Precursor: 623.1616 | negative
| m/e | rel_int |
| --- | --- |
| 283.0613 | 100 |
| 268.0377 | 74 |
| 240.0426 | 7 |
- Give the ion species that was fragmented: [M+HCOO]-
- Candidate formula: C27H30O14
- Annotate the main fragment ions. 283.0613 C16H11O5-; 268.0377 C15H8O5-; 240.0426 C14H8O4-
- Neutral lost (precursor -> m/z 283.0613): C12H20O11
- Calculate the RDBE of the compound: 13
- Identify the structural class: Phenylpropanoids and polyketides > Isoflavonoids
- Assigned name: 6''-O-xylosyl-glycitin
- Deduced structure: COc1cc2c(=O)c(-c3ccc(O)cc3)coc2cc1OC1OC(COC2OCC(O)C(O)C2O)C(O)C(O)C1O
- Instrument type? Orbitrap ID-X
- Which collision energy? stepped or merged NCE 15/20/60
